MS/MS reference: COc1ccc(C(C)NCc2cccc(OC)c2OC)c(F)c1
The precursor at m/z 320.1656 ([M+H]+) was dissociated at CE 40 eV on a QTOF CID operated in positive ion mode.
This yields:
+++ (>30%) | 153.0715 [C9H10FO+]
++ (5-30%) | 103.0543 [C8H7+],136.0523 [C8H8O2+],138.0479 [C8H7FO+]
+ (<5%) | 77.0388 [C6H5+],118.0413 [C8H6O+],123.0607 [C8H8F+],133.0647 [C9H9O+],151.0753 [C9H11O2+]
CCS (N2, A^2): 175.1
